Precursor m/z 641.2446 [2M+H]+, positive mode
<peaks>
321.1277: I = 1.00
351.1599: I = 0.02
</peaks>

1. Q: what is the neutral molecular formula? C16H20N2O3S
2. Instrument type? Bruker timsTOF Pro 2
3. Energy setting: 20 eV
4. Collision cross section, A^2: 238.3
